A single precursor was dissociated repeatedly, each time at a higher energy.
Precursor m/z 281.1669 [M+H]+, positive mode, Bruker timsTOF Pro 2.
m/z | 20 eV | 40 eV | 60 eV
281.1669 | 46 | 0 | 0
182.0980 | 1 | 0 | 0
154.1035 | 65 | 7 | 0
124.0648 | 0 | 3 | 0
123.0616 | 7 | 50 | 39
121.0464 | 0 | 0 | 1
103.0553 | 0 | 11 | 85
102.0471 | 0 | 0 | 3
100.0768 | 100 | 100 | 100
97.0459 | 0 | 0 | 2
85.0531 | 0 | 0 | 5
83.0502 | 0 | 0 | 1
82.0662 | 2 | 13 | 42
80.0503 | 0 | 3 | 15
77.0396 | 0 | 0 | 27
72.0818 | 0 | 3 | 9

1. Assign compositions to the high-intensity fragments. 154.1035 C9H13FN+, 123.0616 C8H8F+, 100.0768 C5H10NO+, 82.0662 C5H8N+
2. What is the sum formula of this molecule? C15H21FN2O2
3. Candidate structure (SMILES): CC1OCCNC1C(=O)N(C)CCc1ccc(F)cc1
